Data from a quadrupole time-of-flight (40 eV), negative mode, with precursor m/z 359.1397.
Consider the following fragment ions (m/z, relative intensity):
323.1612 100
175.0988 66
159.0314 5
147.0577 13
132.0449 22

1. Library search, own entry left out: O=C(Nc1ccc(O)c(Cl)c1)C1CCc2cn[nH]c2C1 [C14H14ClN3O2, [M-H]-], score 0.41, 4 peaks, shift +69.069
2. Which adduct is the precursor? [M+Cl]-
3. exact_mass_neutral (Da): 324.1699
4. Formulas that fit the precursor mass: C9H22ClFN10 (+0.5 ppm), C17H20N6O (+1.4 ppm), C16H24F4O2 (-2.9 ppm); 35 CHNOPSFCl formulas within 10 ppm
5. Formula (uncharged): C17H20N6O
6. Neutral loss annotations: ClH (hydrogen chloride) to 323.1612
7. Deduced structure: CC(C)n1ncc2cc(NC(=O)C3CCn4cncc4C3)cnc21
8. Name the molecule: N-[1-(propan-2-yl)-1H-pyrazolo[3,4-b]pyridin-5-yl]-5H,6H,7H,8H-imidazo[1,5-a]pyridine-7-carboxamide
